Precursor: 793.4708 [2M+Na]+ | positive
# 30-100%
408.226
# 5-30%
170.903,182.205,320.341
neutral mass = 385.2399
formula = C19H35N3O3S
rdbe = 4
smiles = CN1CCC(CN(C)S(=O)(=O)C2CCCN(C(=O)C3CCCC3)C2)CC1
name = 1-cyclopentanecarbonyl-N-methyl-N-[(1-methylpiperidin-4-yl)methyl]piperidine-3-sulfonamide
instrument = Bruker timsTOF Pro 2
collision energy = 20 eV
ccs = 267.4
